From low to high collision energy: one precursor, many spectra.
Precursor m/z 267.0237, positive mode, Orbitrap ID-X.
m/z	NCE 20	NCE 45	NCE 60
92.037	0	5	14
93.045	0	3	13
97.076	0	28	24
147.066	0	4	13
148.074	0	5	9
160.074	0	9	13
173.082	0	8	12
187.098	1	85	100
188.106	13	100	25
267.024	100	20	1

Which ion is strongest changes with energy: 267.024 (C10H12BrN4+) at the low end, 187.098 (C10H11N4+) at the high end.
Which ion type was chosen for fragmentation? [M+H]+. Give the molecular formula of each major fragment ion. 188.106 C10H12N4+; 187.098 C10H11N4+; 173.082 C9H9N4+; 160.074 C8H8N4+; 147.066 C7H7N4+; 93.045 C5H5N2+; 92.037 C5H4N2+. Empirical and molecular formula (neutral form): C10H11BrN4. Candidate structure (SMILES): Brc1c[nH]c(-c2nnc3n2CCCC3)c1.
